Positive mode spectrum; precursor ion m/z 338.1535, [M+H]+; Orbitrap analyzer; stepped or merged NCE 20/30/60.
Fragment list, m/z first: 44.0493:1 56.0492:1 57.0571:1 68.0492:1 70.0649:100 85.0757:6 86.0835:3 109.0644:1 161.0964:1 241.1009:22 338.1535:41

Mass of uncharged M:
337.1460
Calculated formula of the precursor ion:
C16H24N3O3S+
Propose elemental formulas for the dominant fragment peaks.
241.1009 C11H17N2O2S+; 85.0757 C4H9N2+; 70.0649 C4H8N+
Identify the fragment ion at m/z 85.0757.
C4H9N2+
Loss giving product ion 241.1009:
C5H7NO
Which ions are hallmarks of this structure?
70.0649 = pyrrolinium (proline/pyrrolidine immonium)
Elemental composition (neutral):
C16H23N3O3S
Structure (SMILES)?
Cc1ccc(S(=O)(=O)N2CCN(C(=O)C3CCCN3)CC2)cc1
